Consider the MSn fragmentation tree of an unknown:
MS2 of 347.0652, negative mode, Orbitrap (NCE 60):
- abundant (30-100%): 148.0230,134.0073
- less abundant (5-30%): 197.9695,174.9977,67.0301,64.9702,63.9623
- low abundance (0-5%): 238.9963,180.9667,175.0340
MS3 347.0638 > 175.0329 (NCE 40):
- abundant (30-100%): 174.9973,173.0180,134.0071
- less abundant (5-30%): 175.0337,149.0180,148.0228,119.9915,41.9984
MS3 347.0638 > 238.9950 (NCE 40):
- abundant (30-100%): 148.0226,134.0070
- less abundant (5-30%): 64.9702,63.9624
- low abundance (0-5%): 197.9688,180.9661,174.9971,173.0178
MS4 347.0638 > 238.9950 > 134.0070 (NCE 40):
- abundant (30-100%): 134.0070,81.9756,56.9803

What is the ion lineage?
C15H15N4O2S2- -(C6H8N2)-> C9H7N2O2S2- -(C2H3NO2S)-> C7H4NS-
Which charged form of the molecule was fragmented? [M-H]-
What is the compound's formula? C15H16N4O2S2
Structure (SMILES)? O=S(=O)(NC1CC(Cn2cccn2)C1)c1cnc2ccsc2c1
